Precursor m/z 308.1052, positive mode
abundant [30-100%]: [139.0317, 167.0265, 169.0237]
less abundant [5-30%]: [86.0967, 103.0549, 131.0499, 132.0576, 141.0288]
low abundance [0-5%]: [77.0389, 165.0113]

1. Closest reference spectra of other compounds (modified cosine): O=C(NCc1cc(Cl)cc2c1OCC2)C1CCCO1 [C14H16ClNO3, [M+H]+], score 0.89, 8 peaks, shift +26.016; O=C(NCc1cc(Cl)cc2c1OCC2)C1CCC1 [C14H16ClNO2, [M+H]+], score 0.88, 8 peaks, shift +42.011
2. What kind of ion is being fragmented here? [M+H-NH3]+
3. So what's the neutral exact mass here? 324.1241
4. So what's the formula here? C16H21ClN2O3
5. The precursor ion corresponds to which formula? C16H19ClNO3+
6. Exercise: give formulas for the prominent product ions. 167.0265 C9H8ClO+, 139.0317 C8H8Cl+, 103.0549 C8H7+
7. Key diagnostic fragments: 77.0389 = phenyl
8. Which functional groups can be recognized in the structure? amide, benzene ring, aryl chloride
9. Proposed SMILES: CCCCN(CC(N)=O)C(=O)C1CCOc2ccc(Cl)cc21
10. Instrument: Bruker timsTOF Pro 2
11. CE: 40 eV
12. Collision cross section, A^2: 168.1
